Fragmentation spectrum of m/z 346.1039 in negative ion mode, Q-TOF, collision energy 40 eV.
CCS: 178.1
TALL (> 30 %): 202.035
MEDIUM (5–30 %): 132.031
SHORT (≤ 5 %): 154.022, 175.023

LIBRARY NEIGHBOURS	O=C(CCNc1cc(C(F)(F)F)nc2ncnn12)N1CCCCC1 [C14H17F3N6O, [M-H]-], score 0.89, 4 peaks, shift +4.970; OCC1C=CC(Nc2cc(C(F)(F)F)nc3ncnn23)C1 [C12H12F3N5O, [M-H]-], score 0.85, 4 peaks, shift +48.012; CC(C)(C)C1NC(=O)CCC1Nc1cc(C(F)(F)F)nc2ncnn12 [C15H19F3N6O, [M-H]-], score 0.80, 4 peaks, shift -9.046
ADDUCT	[M-H]-
NEUTRAL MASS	347.1106
FORMULA	C15H12F3N7
FRAGMENTS	202.035 C6H3F3N5-, 132.031 C5H2N5-
SMILES	CC(Nc1cc(C(F)(F)F)nc2ncnn12)c1nc2ccccc2[nH]1
